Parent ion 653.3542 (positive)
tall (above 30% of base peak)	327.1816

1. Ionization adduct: [2M+H]+
2. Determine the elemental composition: C18H22N4O2
3. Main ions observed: 327.1816 C18H23N4O2+
4. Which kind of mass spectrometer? Bruker timsTOF Pro 2
5. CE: 20 eV
6. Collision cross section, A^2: 248.2
